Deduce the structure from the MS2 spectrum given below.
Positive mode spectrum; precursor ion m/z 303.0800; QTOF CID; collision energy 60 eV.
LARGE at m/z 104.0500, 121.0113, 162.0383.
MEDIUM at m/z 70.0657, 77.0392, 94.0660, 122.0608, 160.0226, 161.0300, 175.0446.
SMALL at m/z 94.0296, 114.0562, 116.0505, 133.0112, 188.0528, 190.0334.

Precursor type [M+H]+; M(neutral) = 303.0800 - 1.0073 = 302.0727 Da.
60 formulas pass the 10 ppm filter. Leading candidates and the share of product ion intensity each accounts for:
C15H14N2O3S +0.7 ppm, 98%
C12H15FN2O4S -3.1 ppm, 98%
C9H15N6O2PS +4.1 ppm, 96%
C8H11FN8O2S +5.8 ppm, 98%
Result: C15H14N2O3S (+0.7 ppm, RDBE 10). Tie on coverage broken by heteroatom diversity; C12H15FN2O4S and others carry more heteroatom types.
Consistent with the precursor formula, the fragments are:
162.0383 C9H8NS+, loss of C6H7NO3
161.0300 C9H7NS+, loss of C6H8NO3
160.0226 C9H6NS+, loss of C6H9NO3
77.0392 C6H5+, loss of C9H10N2O3S; phenyl
70.0657 C4H8N+, loss of C11H7NO3S; pyrrolinium (proline/pyrrolidine immonium)
Structural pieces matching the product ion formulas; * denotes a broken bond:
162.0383 *c1cnc(-c2ccccc2)s1
161.0300 *c1cnc(-c2ccccc2)s1
160.0226 *c1cnc(-c2ccccc2)s1
77.0392 *c1ccccc1
Correct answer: O=C(O)C1CCCN1C(=O)c1cnc(-c2ccccc2)s1 with formula C15H14N2O3S
Chiral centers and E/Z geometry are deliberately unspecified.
